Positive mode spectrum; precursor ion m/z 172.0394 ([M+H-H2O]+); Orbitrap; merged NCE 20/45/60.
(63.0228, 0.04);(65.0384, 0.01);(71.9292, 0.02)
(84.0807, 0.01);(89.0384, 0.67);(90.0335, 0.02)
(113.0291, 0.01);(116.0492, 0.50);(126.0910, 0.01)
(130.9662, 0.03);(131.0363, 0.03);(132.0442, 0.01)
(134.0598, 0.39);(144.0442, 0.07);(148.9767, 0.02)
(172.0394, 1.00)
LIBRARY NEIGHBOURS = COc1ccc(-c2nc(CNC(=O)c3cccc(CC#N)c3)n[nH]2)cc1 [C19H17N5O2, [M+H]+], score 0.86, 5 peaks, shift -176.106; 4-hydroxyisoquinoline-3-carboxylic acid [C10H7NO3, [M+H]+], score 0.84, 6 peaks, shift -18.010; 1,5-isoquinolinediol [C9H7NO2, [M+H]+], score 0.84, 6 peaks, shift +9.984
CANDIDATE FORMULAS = C10H7NO3 (+0.5 ppm), C8H9F2NS (+1.6 ppm), C5H10F3NOS (-4.4 ppm)
FORMULA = C10H7NO3
FRAGMENTS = 144.0442 C9H6NO+; 116.0492 C8H6N+
NEUTRAL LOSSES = CO (carbon monoxide) to 144.0442
NAME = 8-hydroxyquinoline-7-carboxylic acid
SMILES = O=C(O)c1ccc2cccnc2c1O
